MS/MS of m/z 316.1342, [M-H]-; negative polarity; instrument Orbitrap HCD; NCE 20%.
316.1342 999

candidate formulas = C21H19NO2 (-0.3 ppm), C12H25ClFNO5 (+3.0 ppm), C16H22F3NS (-3.2 ppm), C15H25Cl2N3 (-3.4 ppm); 21 CHNOPSFCl formulas within 5 ppm
formula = C21H19NO2
rdbe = 13
